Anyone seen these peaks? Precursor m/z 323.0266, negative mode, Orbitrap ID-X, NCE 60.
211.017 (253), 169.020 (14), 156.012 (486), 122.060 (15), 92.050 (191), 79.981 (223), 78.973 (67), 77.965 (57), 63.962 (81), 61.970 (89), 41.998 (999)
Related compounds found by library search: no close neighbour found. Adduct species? [M-H]-. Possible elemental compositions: C14H13ClN2O3S (+1.0 ppm), C17H6F2N2O3 (-2.4 ppm), C8H14ClN6O2PS (+4.2 ppm), C19H10ClFO2 (-4.5 ppm); 57 CHNOPSFCl formulas within 5 ppm. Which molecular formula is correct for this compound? C14H13ClN2O3S. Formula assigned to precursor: C14H12ClN2O3S-. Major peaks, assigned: 92.050 C6H6N-, 79.981 H2NO2S-, 63.962 O2S-, 61.970 NOS-, 41.998 CNO-. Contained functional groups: amide; sulfonamide; benzene ring; aryl chloride. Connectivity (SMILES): NS(=O)(=O)c1ccc(CNC(=O)c2ccccc2Cl)cc1.
